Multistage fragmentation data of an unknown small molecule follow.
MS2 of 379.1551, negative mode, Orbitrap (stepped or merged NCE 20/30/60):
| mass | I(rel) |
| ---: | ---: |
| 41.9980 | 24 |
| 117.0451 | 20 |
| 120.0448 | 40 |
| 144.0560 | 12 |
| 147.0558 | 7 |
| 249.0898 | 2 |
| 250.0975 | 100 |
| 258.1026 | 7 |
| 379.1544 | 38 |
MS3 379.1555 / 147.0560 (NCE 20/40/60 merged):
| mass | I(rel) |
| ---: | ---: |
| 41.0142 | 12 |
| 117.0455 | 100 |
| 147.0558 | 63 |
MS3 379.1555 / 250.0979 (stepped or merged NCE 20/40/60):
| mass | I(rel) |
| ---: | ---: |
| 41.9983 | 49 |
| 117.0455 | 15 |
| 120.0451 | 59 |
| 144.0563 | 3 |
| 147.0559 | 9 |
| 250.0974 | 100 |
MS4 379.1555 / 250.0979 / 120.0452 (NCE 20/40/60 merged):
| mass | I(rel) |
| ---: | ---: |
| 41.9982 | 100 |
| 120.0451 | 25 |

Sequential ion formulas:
C24H19N4O-, minus C9H7N gives C15H12N3O-, minus C8H6N2 gives C7H6NO-
Question: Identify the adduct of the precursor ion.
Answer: [M-H]-
Question: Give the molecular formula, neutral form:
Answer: C24H20N4O
Question: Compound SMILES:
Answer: O=C(NC(Cc1c[nH]c2ccccc12)c1nc2ccccc2[nH]1)c1ccccc1
